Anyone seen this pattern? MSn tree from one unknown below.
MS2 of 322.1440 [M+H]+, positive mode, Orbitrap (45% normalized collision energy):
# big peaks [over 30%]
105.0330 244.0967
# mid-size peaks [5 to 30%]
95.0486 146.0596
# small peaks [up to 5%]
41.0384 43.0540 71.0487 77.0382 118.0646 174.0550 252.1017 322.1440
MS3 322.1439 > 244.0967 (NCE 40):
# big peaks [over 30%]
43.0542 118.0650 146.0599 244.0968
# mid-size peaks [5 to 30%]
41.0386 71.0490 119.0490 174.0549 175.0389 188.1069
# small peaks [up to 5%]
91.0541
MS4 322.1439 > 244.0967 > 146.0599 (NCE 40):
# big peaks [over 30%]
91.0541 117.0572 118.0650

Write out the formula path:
C20H20NO3+ -(C6H6)-> C14H14NO3+ -(C5H6O2)-> C9H8NO+
- Deduce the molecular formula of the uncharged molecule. C20H19NO3
- Based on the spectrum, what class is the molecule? Organic oxygen compounds / Organooxygen compounds
- Can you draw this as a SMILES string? Cc1c(C(=O)c2ccccc2)oc2cc(NC(=O)C(C)C)ccc12
